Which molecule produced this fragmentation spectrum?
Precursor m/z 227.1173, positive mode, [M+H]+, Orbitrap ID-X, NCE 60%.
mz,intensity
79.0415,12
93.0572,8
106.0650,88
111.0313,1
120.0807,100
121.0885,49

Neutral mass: 226.1106. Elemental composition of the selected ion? C14H15N2O+. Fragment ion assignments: 121.0885 C8H11N+; 120.0807 C8H10N+; 106.0650 C7H8N+; 79.0415 C5H5N+. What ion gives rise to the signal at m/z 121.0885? C8H11N+. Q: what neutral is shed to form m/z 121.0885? C6H4NO. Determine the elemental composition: C14H14N2O. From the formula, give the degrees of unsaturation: 9. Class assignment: Organic oxygen compounds > Organooxygen compounds > Carbonyl compounds. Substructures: ketone, pyridine. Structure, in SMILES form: c1ccncc1C(=O)C(C)(C)c1cccnc1. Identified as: metyrapone.
